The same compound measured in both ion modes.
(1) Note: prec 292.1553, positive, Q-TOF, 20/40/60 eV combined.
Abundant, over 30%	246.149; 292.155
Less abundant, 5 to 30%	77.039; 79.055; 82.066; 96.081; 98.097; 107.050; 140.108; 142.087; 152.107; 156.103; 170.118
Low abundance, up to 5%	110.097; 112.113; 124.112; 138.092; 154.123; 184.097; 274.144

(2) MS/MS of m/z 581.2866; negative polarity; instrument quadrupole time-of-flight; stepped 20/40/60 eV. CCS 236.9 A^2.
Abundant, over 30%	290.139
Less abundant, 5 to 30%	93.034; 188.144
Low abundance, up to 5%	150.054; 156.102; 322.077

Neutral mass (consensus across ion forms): 291.1480 from 292.1553 as [M+H]+; 291.1469 from 581.2866 as [2M-H]-
{"formula": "C16H21NO4", "fragments": "from the [2M-H]- precursor, 290.139 C16H20NO4-; 188.144 C13H18N-; 93.034 C6H5O-", "smiles": "O=C(O)CC1CCCN(C(=O)COc2ccccc2)CC1"}
